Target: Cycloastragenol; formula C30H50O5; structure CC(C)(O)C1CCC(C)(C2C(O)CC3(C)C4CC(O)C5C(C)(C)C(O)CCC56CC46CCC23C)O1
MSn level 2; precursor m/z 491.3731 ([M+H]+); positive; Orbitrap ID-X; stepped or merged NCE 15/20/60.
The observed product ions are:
m/z 55.054: 5% <C4H7+>, 71.049: 14% <C4H7O+>, 85.065: 8% <C5H9O+>, 107.085: 15% <C8H11+>, 109.101: 7% <C8H13+>, 119.086: 6% <C9H11+>, 125.096: 22% <C8H13O+>, 143.107: 100% <C8H15O2+>.
